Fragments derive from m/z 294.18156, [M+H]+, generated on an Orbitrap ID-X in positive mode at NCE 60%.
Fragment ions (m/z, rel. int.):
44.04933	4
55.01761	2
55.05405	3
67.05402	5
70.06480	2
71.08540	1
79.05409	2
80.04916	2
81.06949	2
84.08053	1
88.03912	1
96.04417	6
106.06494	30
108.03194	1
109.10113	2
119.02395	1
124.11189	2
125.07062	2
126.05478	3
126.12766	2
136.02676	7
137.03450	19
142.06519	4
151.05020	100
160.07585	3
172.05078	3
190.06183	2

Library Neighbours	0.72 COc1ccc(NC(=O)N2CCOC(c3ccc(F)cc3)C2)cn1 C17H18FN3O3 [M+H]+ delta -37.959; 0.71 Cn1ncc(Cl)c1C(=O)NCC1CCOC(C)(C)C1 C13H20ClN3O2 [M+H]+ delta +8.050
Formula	C15H23N3O3
